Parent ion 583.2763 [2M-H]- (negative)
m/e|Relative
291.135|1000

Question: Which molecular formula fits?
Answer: C15H20N2O4
Question: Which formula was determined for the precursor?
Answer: C30H39N4O8-
Question: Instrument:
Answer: Bruker timsTOF Pro 2
Question: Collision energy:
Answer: 20 eV
Question: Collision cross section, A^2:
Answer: 246.0
